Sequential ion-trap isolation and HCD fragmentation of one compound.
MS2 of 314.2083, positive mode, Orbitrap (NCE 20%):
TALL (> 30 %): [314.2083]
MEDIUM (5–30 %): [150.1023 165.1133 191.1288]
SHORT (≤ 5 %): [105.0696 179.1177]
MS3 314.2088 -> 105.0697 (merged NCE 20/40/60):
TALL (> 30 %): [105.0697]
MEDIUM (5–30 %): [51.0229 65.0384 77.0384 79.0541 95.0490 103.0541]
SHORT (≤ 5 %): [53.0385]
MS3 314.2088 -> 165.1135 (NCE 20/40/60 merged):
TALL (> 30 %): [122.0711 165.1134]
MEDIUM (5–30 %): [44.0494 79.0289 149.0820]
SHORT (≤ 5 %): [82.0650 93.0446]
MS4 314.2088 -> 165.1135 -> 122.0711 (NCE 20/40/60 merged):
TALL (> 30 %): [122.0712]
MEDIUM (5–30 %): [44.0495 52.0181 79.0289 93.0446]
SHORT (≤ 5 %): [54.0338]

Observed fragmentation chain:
C16H24N7+ -(C8H11N3)-> C8H13N4+ -(C2H5N)-> C6H8N3+
{"adduct": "[M+H]+", "formula": "C16H23N7", "smiles": "c1(N2CCN(c3cc(C)nc(C)n3)CC2)ccc(N(C)C)nn1"}
